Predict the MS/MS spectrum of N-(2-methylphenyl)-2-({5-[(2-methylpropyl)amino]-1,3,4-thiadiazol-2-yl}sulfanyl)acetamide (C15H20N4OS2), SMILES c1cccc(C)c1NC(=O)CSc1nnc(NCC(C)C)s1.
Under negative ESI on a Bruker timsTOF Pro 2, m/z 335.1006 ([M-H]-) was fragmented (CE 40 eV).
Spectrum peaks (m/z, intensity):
187.0247:100 180.0492:42[C9H10NOS-] 179.0410:20 143.9692:19[C3H2N3S2-] 97.0772:14 106.0667:13[C7H8N-] 130.9610:6 72.9754:5[C2HOS-] 154.0447:3[C6H8N3S-] 89.9476:3 144.9769:2[C8HOS-]
Ion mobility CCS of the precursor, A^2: 183.7
